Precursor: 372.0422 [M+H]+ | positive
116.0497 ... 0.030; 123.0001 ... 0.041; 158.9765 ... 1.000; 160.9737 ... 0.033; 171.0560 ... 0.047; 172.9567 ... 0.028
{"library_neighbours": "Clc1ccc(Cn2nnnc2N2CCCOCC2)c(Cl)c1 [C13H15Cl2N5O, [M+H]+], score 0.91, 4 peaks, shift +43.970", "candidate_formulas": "C8H13ClF3N3O8 (+1.6 ppm), C17H11Cl2N5O (+2.3 ppm), C7H17Cl2F2N7S2 (+4.7 ppm); 161 CHNOPSFCl formulas within 10 ppm", "formula": "C17H11Cl2N5O", "rdbe": "14", "groups": "benzene ring; pyrazole; aryl chloride", "smiles": "c1ccccc1-n1ncc2c(=O)n(Cc3cc(Cl)ccc3Cl)nnc21", "name": "3-[(2,5-dichlorophenyl)methyl]-7-phenyl-3H,4H,7H-pyrazolo[3,4-d][1,2,3]triazin-4-one", "instrument": "Bruker timsTOF Pro 2", "collision_energy": "40 eV", "ccs": "258.8"}
